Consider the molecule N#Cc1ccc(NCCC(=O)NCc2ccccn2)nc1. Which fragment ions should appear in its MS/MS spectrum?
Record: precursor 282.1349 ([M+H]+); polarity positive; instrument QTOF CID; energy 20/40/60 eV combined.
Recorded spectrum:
76.019 27
92.050 268
103.030 258
105.045 81
109.077 256
120.056 23
132.056 1000
145.077 115
163.087 274
174.067 428
282.136 32
CCS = 170.3
